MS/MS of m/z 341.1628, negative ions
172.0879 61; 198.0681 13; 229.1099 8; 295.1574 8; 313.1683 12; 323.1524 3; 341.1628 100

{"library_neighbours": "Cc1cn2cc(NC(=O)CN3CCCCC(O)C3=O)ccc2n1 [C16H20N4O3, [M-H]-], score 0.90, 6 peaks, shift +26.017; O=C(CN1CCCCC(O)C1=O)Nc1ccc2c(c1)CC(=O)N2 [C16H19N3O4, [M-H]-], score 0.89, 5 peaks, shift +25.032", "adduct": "[M-H]-", "neutral_mass": "342.1692", "candidate_formulas": "C18H22N4O3 (+2.6 ppm), C9H27N8O2PS (-4.2 ppm), C15H23F5N2O (-8.7 ppm); 46 CHNOPSFCl formulas within 10 ppm", "formula": "C18H22N4O3", "groups": "amide; lactam; alcohol; benzene ring; pyrazole", "smiles": "Cc1ccccc1-c1cc(NC(=O)CN2CCCCC(O)C2=O)[nH]n1", "name": "2-(3-hydroxy-2-oxoazepan-1-yl)-N-[3-(2-methylphenyl)-1H-pyrazol-5-yl]acetamide", "instrument": "Bruker timsTOF Pro 2", "collision_energy": "20/40/60 eV combined", "ccs": "190.0"}
